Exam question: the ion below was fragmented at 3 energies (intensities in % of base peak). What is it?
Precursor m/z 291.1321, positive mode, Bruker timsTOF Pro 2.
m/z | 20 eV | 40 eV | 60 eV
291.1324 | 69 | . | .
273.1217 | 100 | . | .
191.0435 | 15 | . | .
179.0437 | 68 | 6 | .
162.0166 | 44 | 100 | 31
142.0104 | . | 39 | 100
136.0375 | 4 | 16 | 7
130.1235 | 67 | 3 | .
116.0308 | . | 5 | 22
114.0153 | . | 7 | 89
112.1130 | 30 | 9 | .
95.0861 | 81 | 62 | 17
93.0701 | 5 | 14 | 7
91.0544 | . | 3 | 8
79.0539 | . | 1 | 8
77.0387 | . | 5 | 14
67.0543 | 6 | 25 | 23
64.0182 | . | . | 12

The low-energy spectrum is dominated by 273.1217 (C13H16F3N2O+), the high-energy spectrum by 142.0104 (C6H2F2NO+).
What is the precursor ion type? [M+H]+
MolecularFormula: C13H17F3N2O2
2D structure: O=C(NCC1(CCO)CCC1)c1ccc(C(F)(F)F)[nH]1
